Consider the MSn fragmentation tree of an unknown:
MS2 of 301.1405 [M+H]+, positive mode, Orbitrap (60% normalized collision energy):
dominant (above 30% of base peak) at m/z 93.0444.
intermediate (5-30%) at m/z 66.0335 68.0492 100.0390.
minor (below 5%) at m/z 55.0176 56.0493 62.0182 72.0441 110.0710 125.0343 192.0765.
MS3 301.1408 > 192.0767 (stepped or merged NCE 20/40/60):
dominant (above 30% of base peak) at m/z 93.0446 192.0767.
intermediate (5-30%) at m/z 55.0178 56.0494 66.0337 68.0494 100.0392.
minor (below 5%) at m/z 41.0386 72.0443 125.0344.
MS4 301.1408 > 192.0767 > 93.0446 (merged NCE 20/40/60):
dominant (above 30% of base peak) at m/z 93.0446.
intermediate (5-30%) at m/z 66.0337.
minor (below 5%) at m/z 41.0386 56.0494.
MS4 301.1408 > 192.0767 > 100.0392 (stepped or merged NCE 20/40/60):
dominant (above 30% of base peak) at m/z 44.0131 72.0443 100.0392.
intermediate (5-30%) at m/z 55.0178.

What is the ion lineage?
C14H17N6O2+ -(C5H7N3)-> C9H10N3O2+ -(C4H5NO2)-> C5H5N2+
C14H17N6O2+ -(C5H7N3)-> C9H10N3O2+ -(C5H4N2)-> C4H6NO2+
formula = C14H16N6O2
smiles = c1(C=NNC(=O)CCC(=O)NN=Cc2ccc[nH]2)ccc[nH]1
name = N'1,N'4-bis(1H-pyrrol-2-ylmethylene)succinohydrazide
